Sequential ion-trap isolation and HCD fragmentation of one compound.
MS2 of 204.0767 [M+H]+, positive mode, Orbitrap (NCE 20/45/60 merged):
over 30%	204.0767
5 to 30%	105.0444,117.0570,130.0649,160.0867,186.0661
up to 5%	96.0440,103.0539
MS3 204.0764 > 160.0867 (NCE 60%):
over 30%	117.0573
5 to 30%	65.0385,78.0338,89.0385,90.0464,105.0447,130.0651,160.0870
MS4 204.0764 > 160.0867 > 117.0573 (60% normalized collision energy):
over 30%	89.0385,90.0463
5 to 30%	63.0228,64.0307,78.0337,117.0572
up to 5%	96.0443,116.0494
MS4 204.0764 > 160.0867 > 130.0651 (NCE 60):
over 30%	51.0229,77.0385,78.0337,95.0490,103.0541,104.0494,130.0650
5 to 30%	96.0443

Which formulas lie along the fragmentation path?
C10H10N3O2+ -(CO2)-> C9H10N3+ -(CH3N2)-> C8H7N+
C10H10N3O2+ -(CO2)-> C9H10N3+ -(H2N2)-> C9H8N+
formula: C10H9N3O2
name: 1-methyl-3-(pyridin-3-yl)-1H-pyrazole-4-carboxylic acid
smiles: Cn1cc(C(=O)O)c(-c2cccnc2)n1
